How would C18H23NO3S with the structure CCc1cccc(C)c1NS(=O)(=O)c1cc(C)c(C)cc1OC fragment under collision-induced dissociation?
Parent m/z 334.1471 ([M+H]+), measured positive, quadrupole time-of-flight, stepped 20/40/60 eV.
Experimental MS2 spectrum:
# >30%
135.105 [C9H13N+], 120.081 [C8H10N+]
# 5-30%
199.043 [C9H11O3S+], 105.070 [C8H9+], 91.055 [C7H7+]
# <5%
334.147 [C18H24NO3S+], 151.076, 134.097 [C9H12N+], 107.086 [C8H11+], 103.054 [C8H7+], 79.054, 77.039 [C6H5+]
Ion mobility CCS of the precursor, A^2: 179.9
